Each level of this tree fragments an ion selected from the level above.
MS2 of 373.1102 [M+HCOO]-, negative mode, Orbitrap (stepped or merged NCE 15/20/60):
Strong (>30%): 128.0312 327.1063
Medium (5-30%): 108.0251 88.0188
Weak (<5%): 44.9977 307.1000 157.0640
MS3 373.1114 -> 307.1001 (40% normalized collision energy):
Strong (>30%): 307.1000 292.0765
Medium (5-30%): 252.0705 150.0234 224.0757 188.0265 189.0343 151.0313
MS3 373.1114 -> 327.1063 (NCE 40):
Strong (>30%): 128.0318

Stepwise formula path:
C18H15F2N4O3- -(CH3FO2)-> C17H12FN4O-
C18H15F2N4O3- -(CH2O2)-> C17H13F2N4O-
Determine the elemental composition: C17H14F2N4O
Can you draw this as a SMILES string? Cn1ncc(NC(=O)Nc2ccc(F)cc2F)c1-c1ccccc1
